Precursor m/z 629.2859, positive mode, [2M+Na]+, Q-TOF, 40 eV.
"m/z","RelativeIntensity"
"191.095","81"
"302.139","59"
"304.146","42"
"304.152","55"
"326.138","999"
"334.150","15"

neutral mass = 303.1471
formula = C17H21NO4
fragments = 302.139 C17H20NO4+, 191.095 C11H13NO2+
groups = carboxylic acid; amide; methoxy; benzene ring; pyrrolidine
smiles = COC1(C(=O)O)CCN(C(=O)C2CCc3ccccc3C2)C1
